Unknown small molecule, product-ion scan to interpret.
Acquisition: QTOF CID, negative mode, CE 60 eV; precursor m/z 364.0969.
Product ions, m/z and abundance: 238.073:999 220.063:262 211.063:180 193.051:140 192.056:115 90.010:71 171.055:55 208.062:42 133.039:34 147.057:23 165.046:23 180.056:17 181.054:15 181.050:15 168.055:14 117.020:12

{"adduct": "[M-H]-", "fragments": "238.073 C12H8N5O-, 220.063 C12H6N5-, 193.051 C11H5N4-", "formula": "C19H16ClN5O", "rdbe": "14", "groups": "alcohol, aniline nitrogen, benzene ring, pyrazole, pyrimidine, aryl chloride", "smiles": "OCc1cccc(Nc2ncnc3c2cnn3Cc2cccc(Cl)c2)c1", "name": "[3-({1-[(3-chlorophenyl)methyl]-1H-pyrazolo[3,4-d]pyrimidin-4-yl}amino)phenyl]methanol"}
